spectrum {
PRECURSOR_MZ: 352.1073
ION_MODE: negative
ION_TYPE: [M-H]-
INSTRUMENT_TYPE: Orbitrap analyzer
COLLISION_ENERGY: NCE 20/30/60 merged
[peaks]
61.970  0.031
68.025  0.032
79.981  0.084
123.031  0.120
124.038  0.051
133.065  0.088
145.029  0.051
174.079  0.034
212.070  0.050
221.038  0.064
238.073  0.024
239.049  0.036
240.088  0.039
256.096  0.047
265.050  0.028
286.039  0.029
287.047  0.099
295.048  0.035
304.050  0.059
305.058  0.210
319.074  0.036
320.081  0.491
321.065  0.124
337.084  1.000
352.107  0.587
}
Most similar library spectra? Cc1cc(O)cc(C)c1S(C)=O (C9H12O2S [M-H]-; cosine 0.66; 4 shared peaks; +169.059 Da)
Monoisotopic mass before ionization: 353.1158
Assigned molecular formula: C14H19N5O4S
Precursor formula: C14H18N5O4S-
Any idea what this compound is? Gefapixant
Translate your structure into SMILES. NS(=O)(=O)c1cc(Oc2cnc(N)nc2N)c(C(C)C)cc1OC
